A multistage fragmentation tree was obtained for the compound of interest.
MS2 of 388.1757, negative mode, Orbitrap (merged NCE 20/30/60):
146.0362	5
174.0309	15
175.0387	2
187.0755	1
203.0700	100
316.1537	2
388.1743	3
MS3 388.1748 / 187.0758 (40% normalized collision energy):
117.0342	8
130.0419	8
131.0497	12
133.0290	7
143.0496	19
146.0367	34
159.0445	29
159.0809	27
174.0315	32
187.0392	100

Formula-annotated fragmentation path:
C21H26NO6-, minus C9H15NO4 gives C12H11O2-
Which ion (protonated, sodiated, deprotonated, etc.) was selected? [M-H]-
Suggest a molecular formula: C21H27NO6
Annotation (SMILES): CCCc1cc(=O)oc2cc(OC(C)C(=O)NC(CC(C)C)C(=O)O)ccc12
